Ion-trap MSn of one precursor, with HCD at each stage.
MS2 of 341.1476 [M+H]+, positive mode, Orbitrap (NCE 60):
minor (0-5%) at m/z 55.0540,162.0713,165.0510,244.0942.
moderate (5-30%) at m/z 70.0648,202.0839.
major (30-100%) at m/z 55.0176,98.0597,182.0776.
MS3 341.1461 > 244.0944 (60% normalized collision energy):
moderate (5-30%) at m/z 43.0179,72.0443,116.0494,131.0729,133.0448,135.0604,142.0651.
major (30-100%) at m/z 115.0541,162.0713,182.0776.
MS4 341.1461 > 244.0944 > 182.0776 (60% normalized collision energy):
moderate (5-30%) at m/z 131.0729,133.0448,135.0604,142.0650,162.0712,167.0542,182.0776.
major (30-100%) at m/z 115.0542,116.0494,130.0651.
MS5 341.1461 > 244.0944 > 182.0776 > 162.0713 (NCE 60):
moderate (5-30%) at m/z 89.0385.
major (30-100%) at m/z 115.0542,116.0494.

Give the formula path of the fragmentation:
C17H20F3N2O2+ -(C5H7NO)-> C12H13F3NO+ -(C2H3FO)-> C10H10F2N+ -(FH)-> C10H9FN+
Candidate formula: C17H19F3N2O2
Can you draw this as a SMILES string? O=C1CCCC(CC(=O)N2CCc3cccc(C(F)(F)F)c3C2)N1
